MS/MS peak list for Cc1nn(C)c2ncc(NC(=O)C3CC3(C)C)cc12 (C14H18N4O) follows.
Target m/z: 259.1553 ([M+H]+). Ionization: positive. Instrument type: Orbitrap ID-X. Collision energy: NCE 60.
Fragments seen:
large, >30%: 148.0742,162.0899,163.0978. medium, 5-30%: 67.0541,69.0697,95.0602,97.0646,111.0551,122.0711,134.0711,135.0790,136.0868,147.0664,161.0821,189.0770.
